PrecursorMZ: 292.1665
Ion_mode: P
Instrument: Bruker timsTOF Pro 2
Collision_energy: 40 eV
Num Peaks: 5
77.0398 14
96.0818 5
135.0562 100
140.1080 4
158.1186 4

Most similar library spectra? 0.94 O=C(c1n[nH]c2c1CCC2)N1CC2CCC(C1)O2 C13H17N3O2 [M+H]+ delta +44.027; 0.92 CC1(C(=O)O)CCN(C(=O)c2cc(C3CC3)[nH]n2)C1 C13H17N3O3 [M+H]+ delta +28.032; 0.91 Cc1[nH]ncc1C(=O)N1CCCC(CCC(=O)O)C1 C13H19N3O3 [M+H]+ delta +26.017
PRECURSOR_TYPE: [M+H]+
Formula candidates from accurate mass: C12H22FN3O4 (-0.7 ppm), C15H21N3O3 (+3.2 ppm), C13H18FN7 (-5.3 ppm), C10H21F4N3O2 (+7.7 ppm); 15 CHNOPSFCl formulas within 10 ppm
Formula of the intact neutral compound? C15H21N3O3
Tentative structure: O=C(O)CCC1CCCN(C(=O)c2cc(C3CC3)[nH]n2)C1
